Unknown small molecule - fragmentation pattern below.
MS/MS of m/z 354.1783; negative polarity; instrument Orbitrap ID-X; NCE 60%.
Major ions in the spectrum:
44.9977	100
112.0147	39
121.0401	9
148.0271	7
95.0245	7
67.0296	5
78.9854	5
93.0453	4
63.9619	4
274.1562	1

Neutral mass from [M+HCOO]-: 354.1783 - 44.9982 = 309.1801 Da.
Mass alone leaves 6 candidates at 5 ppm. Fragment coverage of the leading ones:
C14H23N5O3 0.0 ppm, 95%
C12H25F2N5S +0.7 ppm, 90%
C14H31NO2S2 +1.5 ppm, 59%
C9H24ClN9O +2.8 ppm, 62%
C11H24FN5O4 -3.7 ppm, 58%
Since C14H23N5O3 explains more fragment intensity than any rival, it was chosen (0.0 ppm, RDBE 6).
The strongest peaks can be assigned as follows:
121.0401 C6H5N2O-, loss of C9H19N3O4
112.0147 C3H2N3O2-, loss of C12H22N2O3
95.0245 C4H3N2O-, loss of C11H21N3O4
93.0453 C5H5N2-, loss of C10H19N3O5
67.0296 C3H3N2-, loss of C12H21N3O5
Identified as CC(C)(CNC(=O)CCn1cc([N+](=O)[O-])cn1)N1CCCC1 (molecular formula C14H23N5O3).
